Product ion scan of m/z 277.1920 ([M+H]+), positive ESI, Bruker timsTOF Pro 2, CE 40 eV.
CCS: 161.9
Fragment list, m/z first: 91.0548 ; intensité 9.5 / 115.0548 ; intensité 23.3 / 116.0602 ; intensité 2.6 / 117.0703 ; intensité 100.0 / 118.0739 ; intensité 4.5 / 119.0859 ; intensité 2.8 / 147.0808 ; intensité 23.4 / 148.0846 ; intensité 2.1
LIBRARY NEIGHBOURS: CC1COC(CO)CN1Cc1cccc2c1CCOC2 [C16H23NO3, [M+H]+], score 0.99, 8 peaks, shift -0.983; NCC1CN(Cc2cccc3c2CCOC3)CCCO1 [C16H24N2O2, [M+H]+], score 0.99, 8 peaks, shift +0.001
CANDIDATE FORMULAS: C13H25FN2O3 (-0.7 ppm), C16H24N2O2 (+3.4 ppm), C11H25ClN6 (+6.5 ppm), C9H21FN8O (+9.0 ppm); 9 CHNOPSFCl formulas within 10 ppm
FORMULA: C16H24N2O2
FRAGMENTS: 147.0808 C10H11O+, 117.0703 C9H9+, 115.0548 C9H7+
SMILES: CC(N)C1CN(Cc2cccc3c2CCOC3)CCO1
